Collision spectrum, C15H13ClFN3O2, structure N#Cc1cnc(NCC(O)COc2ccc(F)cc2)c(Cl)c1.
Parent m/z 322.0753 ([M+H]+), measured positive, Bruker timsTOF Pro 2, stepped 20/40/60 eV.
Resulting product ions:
77.039 108 C6H5+
78.035 91
95.029 261 C6H4F+
97.044 87 C6H6F+
103.028 148 C6H3N2+
103.053 196 C8H7+
105.070 716
123.061 89 C8H8F+
135.054 103 C7H7N2O+
136.990 334 C6H2ClN2+
151.056 222 C9H8FO+
166.017 999
178.017 306 C8H5ClN3+
192.033 128
210.044 378
304.066 218 C15H12ClFN3O+
322.076 123 C15H14ClFN3O2+
